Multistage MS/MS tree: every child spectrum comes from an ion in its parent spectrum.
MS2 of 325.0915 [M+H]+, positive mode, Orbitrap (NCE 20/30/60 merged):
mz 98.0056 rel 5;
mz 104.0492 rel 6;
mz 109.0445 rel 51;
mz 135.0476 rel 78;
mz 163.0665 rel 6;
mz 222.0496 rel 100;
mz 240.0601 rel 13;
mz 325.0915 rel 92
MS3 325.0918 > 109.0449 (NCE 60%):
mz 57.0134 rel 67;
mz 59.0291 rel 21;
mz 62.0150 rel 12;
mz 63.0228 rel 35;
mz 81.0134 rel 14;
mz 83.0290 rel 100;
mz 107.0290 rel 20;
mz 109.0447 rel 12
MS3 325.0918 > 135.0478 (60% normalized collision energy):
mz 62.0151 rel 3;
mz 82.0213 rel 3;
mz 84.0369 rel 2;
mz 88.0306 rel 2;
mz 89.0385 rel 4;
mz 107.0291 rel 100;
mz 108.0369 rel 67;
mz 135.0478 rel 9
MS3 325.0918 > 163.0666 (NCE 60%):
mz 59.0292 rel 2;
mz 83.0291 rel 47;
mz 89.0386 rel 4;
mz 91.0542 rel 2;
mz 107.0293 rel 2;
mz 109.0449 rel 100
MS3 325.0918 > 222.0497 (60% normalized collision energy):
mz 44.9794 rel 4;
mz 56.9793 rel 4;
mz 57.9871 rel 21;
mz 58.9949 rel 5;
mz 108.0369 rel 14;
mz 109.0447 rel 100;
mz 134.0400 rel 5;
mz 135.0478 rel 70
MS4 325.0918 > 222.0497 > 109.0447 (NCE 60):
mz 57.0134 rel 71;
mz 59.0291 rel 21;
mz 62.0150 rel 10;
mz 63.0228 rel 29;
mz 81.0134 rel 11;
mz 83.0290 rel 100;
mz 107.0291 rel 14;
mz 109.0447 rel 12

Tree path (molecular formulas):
C17H14FN4S+ -(C10H8N4S)-> C7H6F+
C17H14FN4S+ -(C7H5N)-> C10H9FN3S+ -(C3H3N3S)-> C7H6F+
- Candidate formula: C17H13FN4S
- SMILES: Fc1ccc(Cc2nc3n(n2)N=C(c2ccccc2)CS3)cc1
- Chemical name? 2-(4-fluorobenzyl)-6-phenyl-7H-[1,2,4]triazolo[5,1-b][1,3,4]thiadiazine
